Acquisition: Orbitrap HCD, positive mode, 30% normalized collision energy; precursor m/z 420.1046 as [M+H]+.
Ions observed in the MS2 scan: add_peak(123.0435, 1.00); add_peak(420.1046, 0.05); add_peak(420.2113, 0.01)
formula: C19H21N3O4S2
fragments: 123.0435 C7H7O2+
smiles: Cc1cc(C(=O)N2CCN(c3nc4c(S(C)(=O)=O)cccc4s3)CC2)c(C)o1
